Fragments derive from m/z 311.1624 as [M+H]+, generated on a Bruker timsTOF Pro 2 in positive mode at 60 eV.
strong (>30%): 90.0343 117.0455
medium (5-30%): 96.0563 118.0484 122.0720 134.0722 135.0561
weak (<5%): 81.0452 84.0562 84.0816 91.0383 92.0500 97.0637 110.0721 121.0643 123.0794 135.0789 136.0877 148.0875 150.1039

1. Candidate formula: C16H18N6O
2. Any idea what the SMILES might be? Cc1nc(C2CCCCN2C(=O)c2ccc(C#N)c(C)n2)n[nH]1
